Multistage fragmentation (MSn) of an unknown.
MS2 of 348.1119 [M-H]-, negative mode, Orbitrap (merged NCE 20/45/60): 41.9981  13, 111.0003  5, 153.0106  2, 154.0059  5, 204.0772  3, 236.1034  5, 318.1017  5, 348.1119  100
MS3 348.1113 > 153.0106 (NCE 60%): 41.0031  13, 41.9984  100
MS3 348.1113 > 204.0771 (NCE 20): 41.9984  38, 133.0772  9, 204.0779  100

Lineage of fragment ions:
C17H19ClN3O3- -(C9H13N3O2)-> C8H6ClO-
C17H19ClN3O3- -(C7H9ClO)-> C10H10N3O2-
{"formula": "C17H20ClN3O3", "smiles": "COCCn1cc(C2OCCC2NC(=O)c2ccc(Cl)cc2)cn1"}
